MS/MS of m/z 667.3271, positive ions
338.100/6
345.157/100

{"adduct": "[2M+Na]+", "neutral_mass": "322.1681", "formula": "C20H22N2O2", "precursor_ion": "C40H44N4NaO4+", "rdbe": "11", "instrument": "Bruker timsTOF Pro 2", "collision_energy": "40 eV", "ccs": "258.8"}
